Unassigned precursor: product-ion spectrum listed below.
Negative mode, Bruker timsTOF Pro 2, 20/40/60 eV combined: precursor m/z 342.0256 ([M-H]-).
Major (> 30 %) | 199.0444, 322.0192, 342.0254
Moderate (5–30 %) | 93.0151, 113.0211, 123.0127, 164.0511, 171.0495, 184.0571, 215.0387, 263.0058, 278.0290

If [M-H]- is correct, the neutral compound is 342.0256 + 1.0073 = 343.0329 Da.
Even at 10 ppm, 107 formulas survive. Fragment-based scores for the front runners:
C9H10Cl2F3N7 +0.6 ppm, 100%
C14H11F2NO5S +0.8 ppm, 100%
C17H8ClF2N3O +1.4 ppm, 100%
Coverage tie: C14H11F2NO5S and C9H10Cl2F3N7. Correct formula C14H11F2NO5S, mass error +0.8 ppm, RDBE 9.
Identify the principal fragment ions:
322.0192 C14H9FNO5S-, loss of hydrogen fluoride (FH)
278.0290 C13H9FNO3S-, loss of CHFO2
263.0058 C12H6FNO3S-, loss of C2H4FO2
113.0211 C6H3F2-, loss of C8H7NO5S
93.0151 C6H2F-, loss of C8H8FNO5S
The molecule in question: 3-(2,4-difluoro-6-methoxybenzenesulfonamido)benzoic acid (C14H11F2NO5S), SMILES COc1cc(F)cc(F)c1S(=O)(=O)Nc1cccc(C(=O)O)c1.
